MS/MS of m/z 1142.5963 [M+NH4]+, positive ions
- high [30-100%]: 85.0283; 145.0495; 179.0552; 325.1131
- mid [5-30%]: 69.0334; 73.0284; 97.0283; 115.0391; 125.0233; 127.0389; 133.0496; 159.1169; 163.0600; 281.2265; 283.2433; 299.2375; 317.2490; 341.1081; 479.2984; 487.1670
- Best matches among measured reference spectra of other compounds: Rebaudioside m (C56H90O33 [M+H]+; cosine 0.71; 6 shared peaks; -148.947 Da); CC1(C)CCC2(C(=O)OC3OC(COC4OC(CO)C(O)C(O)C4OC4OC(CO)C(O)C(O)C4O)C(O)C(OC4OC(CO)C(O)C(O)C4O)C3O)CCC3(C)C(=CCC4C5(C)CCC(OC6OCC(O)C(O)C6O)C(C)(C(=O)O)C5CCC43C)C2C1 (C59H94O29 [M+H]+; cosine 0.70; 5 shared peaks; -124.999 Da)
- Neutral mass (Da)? 1124.5615
- Neutral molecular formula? C53H88O25
- Please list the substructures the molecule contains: alcohol; methoxy; glycoside; steroid-type tetracycle
- Give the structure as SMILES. COC1CC(OC2CCC3(C)C(=CCC4C3CCC3(C)C(C(C)O)CCC43O)C2)OC(C)C1OC1OC(C)C(OC2OC(COC3OC(COC4OC(CO)C(O)C(O)C4O)C(O)C(O)C3O)C(O)C(O)C2O)C(OC)C1O
- Instrument: Orbitrap ID-X, MSn scans merged into one pseudo-MS2
- CE: NCE 15/20/40/60 merged
